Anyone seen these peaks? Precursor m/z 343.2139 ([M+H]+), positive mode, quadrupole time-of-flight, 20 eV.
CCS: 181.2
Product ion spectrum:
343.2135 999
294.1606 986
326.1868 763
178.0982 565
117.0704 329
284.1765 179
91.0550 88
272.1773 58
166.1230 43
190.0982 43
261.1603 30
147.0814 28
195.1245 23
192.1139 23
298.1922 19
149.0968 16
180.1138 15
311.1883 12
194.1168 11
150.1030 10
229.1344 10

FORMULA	C19H26N4O2
SMILES	COCC(Cc1ccccc1)NC1CCC(=O)NC1c1cnn(C)c1
NAME	(5R,6S)-5-[(1-methoxy-3-phenylpropan-2-yl)amino]-6-(1-methyl-1H-pyrazol-4-yl)piperidin-2-one
